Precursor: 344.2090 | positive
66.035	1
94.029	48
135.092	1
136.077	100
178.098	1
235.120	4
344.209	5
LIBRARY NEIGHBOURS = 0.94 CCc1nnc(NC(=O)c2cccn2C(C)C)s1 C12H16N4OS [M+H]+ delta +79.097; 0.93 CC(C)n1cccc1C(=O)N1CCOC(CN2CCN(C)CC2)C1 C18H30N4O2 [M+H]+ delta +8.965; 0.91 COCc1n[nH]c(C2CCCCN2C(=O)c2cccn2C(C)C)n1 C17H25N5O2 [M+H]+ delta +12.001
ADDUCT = [M+H]+
CANDIDATE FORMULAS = C9H27FN9O2P (+2.3 ppm), C18H25N5O2 (+2.6 ppm), C10H29N7O4S (+4.5 ppm), C15H31F2NO3S (+7.1 ppm); 28 CHNOPSFCl formulas within 10 ppm
FORMULA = C18H25N5O2
PRECURSOR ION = C18H26N5O2+
FRAGMENTS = 235.120 C11H15N4O2+, 136.077 C8H10NO+, 94.029 C5H4NO+
SMILES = CNC(=O)C1CN(C(=O)c2cccn2C(C)C)CC1c1cnn(C)c1
INSTRUMENT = Bruker timsTOF Pro 2
COLLISION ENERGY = 20/40/60 eV combined
CCS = 186.3
